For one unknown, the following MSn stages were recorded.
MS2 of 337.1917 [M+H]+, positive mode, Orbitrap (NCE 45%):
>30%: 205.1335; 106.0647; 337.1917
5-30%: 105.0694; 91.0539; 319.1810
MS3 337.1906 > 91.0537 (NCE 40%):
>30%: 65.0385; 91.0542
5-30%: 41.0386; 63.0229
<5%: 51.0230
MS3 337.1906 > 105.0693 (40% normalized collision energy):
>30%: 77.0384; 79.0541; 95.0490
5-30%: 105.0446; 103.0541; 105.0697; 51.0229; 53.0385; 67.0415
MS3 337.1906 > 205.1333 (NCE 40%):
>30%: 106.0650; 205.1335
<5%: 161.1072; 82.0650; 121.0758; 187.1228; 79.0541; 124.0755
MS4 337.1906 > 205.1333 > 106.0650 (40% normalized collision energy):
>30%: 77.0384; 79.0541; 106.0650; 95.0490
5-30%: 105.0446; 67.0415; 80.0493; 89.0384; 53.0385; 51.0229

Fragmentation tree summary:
C21H25N2O2+ -(C14H18N2O2)-> C7H7+
C21H25N2O2+ -(C13H16N2O2)-> C8H9+
C21H25N2O2+ -(C9H8O)-> C12H17N2O+ -(C5H9NO)-> C7H8N+
Which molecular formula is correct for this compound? C21H24N2O2. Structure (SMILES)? Cc1cc(NC(=O)CCc2ccccc2)ccc1N1CCCCC1=O. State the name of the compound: N-[3-methyl-4-(2-oxopiperidin-1-yl)phenyl]-3-phenylpropanamide.
